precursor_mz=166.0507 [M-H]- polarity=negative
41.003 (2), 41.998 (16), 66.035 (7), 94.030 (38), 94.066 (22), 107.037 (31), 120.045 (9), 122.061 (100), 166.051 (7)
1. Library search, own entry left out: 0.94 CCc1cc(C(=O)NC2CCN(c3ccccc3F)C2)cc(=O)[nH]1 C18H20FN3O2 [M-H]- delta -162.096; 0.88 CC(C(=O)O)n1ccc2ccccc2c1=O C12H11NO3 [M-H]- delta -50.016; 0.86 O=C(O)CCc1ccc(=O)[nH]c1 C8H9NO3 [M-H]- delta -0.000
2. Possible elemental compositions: C6H11F2NS (-0.3 ppm), C8H9NO3 (-1.6 ppm)
3. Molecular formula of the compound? C8H9NO3
4. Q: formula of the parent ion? C8H8NO3-
5. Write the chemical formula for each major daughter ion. 122.061 C7H8NO-; 107.037 C6H5NO-; 94.030 C5H4NO-
6. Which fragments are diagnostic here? 41.998 = cyanate
7. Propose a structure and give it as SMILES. CCc1cc(C(=O)O)cc(=O)[nH]1
8. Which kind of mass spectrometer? Orbitrap ID-X, MSn scans merged into one pseudo-MS2
9. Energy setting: NCE 20/30/40/60 merged
